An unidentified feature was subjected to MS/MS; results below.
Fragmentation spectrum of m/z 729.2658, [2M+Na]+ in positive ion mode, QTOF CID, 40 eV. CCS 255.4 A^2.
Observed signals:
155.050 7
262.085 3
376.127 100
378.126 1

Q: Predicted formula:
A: C19H19N3O4
Q: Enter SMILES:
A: COCc1nc(C2COCCN2C(=O)c2cccc3ccccc23)no1
